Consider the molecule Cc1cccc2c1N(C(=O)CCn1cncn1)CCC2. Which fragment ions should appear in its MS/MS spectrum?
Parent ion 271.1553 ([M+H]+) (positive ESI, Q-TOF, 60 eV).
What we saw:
146.061 (999, C9H8NO+), 131.074 (541, C9H9N+), 130.066 (414, C9H8N+), 91.054 (370, C7H7+), 118.066 (360, C8H8N+), 117.057 (218, C8H7N+), 116.050 (210, C8H6N+), 129.070 (162, C10H9+), 77.039 (111, C6H5+), 103.055 (104, C8H7+), 156.081 (103, C11H10N+), 144.081 (100, C10H10N+), 146.097 (93, C10H12N+), 127.055 (68, C10H7+), 141.057 (68, C10H7N+), 159.068 (62, C8H7N4+), 115.054 (56, C9H7+), 120.082 (50, C8H10N+), 105.070 (45, C8H9+)
CCS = 166.9
